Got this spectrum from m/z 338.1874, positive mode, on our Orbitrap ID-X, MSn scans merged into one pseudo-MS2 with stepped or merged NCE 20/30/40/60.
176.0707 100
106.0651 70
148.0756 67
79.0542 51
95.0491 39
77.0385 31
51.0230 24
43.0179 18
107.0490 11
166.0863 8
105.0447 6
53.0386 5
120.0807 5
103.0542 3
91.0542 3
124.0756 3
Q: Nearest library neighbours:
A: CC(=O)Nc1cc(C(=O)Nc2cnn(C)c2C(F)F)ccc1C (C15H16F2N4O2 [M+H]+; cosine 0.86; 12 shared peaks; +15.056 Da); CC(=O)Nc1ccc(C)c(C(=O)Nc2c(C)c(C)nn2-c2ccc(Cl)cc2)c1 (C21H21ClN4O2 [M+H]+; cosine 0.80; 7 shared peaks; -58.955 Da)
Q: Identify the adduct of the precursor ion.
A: [M+H]+
Q: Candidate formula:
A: C20H23N3O2
Q: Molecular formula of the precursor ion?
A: C20H24N3O2+
Q: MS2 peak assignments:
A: 176.0707 C10H10NO2+, 148.0756 C9H10NO+, 106.0651 C7H8N+
Q: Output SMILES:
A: c1(C(=O)N2CCN(c3ccccc3)CC2)ccc(C)c(NC(C)=O)c1
